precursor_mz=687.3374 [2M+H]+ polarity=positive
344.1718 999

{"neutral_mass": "343.1644", "formula": "C17H21N5O3", "fragments": "344.1718 C17H22N5O3+", "instrument": "Bruker timsTOF Pro 2", "collision_energy": "20 eV", "ccs": "246.8"}
